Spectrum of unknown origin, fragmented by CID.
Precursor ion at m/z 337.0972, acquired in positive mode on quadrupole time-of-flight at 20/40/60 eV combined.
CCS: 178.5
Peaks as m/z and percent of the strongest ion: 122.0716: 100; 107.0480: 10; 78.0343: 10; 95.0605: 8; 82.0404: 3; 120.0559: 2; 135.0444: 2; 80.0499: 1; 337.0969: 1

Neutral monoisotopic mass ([M+H]+): 337.0972 - 1.0073 = 336.0899 Da
Elemental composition C14H16N4O4S (+2.1 ppm, RDBE 9), picked from 94 formulas within 10 ppm.
Which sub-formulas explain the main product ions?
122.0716 C6H8N3+, loss of C8H9NO4S
107.0480 C7H7O+, loss of C7H10N4O3S
Matched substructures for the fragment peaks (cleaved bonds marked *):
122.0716 *C1(c2nnc[nH]2)CCC1
107.0480 *C(=O)c1cccc(*)c1
Our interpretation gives methyl 3-{[1-(4H-1,2,4-triazol-3-yl)cyclobutyl]sulfamoyl}benzoate (C14H16N4O4S): COC(=O)c1cccc(S(=O)(=O)NC2(c3nnc[nH]3)CCC2)c1
